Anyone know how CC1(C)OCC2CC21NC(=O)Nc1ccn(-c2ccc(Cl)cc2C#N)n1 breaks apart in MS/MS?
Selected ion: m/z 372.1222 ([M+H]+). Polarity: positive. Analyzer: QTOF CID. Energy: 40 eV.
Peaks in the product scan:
strong (30-100%)	110.0970 [C7H12N+] 219.0439 245.0230 [C11H6ClN4O+]
medium (5-30%)	77.0395 [C6H5+] 91.0548 [C7H7+] 93.0704 [C7H9+] 95.0734 [C6H9N+] 98.0970 [C6H12N+] 111.0810 [C7H11O+] 128.1074 [C7H14NO+] 202.0177 [C10H5ClN3+] 314.0803 [C15H13ClN5O+]
